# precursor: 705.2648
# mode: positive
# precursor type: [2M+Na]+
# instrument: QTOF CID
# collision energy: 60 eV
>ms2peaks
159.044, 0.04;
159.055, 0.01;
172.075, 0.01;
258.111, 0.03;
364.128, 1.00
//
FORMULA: C18H19N3O4
SMILES: COC1CC(c2nc(C)no2)N(C(=O)c2oc3ccccc3c2C)C1
